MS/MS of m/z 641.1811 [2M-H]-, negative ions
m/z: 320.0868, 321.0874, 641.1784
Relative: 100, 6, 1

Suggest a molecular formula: C12H14F3N3O4. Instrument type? Bruker timsTOF Pro 2. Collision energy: 20 eV. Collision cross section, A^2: 232.0.
